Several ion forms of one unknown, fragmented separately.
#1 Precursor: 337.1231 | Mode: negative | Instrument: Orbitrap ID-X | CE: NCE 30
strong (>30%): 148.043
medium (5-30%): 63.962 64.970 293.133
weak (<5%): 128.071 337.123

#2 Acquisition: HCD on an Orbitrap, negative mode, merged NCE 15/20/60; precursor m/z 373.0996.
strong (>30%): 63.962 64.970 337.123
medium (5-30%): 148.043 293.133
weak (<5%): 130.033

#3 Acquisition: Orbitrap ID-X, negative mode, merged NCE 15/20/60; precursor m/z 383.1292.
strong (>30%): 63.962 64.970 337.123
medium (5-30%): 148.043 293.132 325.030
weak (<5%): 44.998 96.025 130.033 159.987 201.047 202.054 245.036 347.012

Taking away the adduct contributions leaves 338.1304 from 337.1231 as [M-H]-, 338.1302 from 373.0996 as [M+Cl]-, 338.1310 from 383.1292 as [M+HCOO]-.
formula: C16H22N2O4S
fragments: from the [M-H]- precursor, 293.133 C15H21N2O2S-, 148.043 C5H10NO2S-, 64.970 HO2S-, 63.962 O2S-
smiles: O=C(O)C1CCCN(S(=O)(=O)N(Cc2ccccc2)C2CC2)C1
